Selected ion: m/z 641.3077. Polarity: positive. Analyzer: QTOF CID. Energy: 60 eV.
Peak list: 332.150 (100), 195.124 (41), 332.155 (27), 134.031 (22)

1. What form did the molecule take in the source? [2M+Na]+
2. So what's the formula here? C17H19N5O
3. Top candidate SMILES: Cc1cc(C)n(-c2ccc(C(C)NC(=O)c3cnc[nH]3)cc2)n1
